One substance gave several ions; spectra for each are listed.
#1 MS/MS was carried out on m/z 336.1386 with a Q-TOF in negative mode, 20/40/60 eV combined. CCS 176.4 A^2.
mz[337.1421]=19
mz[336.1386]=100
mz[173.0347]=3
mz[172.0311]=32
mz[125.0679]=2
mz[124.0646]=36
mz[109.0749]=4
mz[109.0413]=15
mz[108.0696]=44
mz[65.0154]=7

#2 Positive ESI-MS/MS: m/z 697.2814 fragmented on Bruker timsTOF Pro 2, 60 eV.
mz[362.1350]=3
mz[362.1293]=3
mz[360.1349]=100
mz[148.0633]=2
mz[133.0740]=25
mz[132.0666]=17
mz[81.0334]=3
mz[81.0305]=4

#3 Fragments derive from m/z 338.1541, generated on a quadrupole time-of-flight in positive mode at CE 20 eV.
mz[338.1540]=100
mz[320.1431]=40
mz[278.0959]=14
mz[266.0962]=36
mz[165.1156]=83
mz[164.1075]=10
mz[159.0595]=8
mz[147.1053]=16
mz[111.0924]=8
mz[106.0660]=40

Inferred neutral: 337.1459 from 336.1386 as [M-H]-, 337.1461 from 697.2814 as [2M+Na]+, 337.1468 from 338.1541 as [M+H]+
Q: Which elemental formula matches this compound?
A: C16H23N3O3S
Q: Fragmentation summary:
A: from the [M-H]- precursor, 172.0311 C6H8N2O2S-; 108.0696 C6H8N2-; 65.0154 C3HN2-
Q: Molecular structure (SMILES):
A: CCC(O)CN(c1ccccc1)S(=O)(=O)c1c[nH]c(C(C)C)n1
Q: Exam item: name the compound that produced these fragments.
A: N-(2-hydroxybutyl)-N-phenyl-2-(propan-2-yl)-1H-imidazole-4-sulfonamide
